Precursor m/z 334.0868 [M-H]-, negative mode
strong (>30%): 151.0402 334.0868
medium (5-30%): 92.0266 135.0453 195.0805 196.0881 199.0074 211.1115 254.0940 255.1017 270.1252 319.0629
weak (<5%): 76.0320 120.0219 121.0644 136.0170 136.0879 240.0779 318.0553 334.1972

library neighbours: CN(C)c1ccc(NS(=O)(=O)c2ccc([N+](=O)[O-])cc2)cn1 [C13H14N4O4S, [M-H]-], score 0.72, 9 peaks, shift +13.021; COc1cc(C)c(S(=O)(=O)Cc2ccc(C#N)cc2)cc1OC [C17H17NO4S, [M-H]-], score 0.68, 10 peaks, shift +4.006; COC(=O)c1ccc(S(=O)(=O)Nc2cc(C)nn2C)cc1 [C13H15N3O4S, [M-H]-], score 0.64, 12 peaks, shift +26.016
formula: C15H17N3O4S
precursor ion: C15H16N3O4S-
fragments: 319.0629 C14H13N3O4S-; 199.0074 C8H7O4S-; 135.0453 C8H7O2-
neutral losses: CH3 (a methyl radical) to 319.0629
smiles: c1nc(N(C)C)ccc1NS(=O)(=O)c1ccc(C(=O)OC)cc1
name: methyl 4-{[6-(dimethylamino)pyridin-3-yl]sulfamoyl}benzoate
instrument: Bruker timsTOF Pro 2
collision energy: 20/40/60 eV combined
ccs: 182.3
